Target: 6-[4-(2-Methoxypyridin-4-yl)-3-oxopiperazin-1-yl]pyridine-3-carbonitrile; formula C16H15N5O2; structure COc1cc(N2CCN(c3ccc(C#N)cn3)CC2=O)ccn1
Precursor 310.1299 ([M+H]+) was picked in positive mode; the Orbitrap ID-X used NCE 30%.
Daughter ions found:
abundant: [282.135; 151.086]
less abundant: [310.130; 137.071; 163.087]
low abundance: [125.071; 158.071; 148.063; 160.050]
